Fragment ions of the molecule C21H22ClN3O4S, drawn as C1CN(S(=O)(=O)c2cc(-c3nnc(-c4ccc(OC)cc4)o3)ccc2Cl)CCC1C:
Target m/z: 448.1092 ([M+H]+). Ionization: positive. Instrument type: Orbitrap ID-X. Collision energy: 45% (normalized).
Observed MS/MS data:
strong (>30%): 135.0438 98.0961
medium (5-30%): 405.1038 448.1096 209.0837 244.0521 252.0889 243.0445 286.0507 99.1040 308.0146
weak (<5%): 56.0492
